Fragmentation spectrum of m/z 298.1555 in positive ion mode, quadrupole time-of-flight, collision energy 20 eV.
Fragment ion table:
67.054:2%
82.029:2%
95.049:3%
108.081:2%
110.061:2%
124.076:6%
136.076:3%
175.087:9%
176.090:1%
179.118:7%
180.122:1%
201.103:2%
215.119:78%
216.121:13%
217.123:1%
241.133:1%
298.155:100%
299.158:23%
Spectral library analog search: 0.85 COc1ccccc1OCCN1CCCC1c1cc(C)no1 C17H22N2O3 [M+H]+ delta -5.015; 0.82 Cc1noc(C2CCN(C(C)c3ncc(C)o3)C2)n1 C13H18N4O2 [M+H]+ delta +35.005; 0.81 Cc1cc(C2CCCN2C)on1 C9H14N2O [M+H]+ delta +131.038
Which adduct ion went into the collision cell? [M+H]+
What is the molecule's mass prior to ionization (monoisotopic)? 297.1477
Composition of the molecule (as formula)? C17H19N3O2
Label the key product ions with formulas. 215.119 C13H15N2O+, 179.118 C10H15N2O+, 175.087 C10H11N2O+
Can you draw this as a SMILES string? C1CCN(CCOc2cccc(C#N)c2)C1c1cc(C)no1
